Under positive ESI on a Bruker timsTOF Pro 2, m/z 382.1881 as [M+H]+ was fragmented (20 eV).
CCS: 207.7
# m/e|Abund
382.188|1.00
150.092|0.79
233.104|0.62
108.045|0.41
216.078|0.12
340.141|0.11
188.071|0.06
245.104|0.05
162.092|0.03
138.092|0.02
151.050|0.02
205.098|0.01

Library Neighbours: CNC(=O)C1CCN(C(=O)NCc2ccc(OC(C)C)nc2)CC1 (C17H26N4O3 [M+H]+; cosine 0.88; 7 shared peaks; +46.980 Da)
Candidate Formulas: C20H23N5O3 (+1.9 ppm), C16H27F3N3O2P (+4.0 ppm), C15H23F4N5O2 (+5.3 ppm), C18H33Cl2NO3 (-7.7 ppm), C17H24F5N3O (-8.2 ppm); 59 CHNOPSFCl formulas within 10 ppm
Formula: C20H23N5O3
Neutral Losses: C3H6 (propene) to 340.141
Smiles: CCCOc1ccc(CNC(=O)c2nnn(-c3ccc(OC)cc3)c2C)cn1
